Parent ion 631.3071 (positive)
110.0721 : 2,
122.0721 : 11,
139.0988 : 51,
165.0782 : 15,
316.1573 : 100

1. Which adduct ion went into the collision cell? [2M+H]+
2. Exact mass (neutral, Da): 315.1495
3. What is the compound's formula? C16H18FN5O
4. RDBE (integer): 10
5. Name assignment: 3-[1-(3-fluorophenyl)cyclopropyl]-1-({5H,6H,7H-pyrrolo[2,1-c][1,2,4]triazol-3-yl}methyl)urea
6. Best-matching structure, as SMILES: O=C(NCc1nnc2n1CCC2)NC1(c2cccc(F)c2)CC1
7. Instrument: Bruker timsTOF Pro 2
8. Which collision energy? stepped 20/40/60 eV
9. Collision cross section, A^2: 235.5
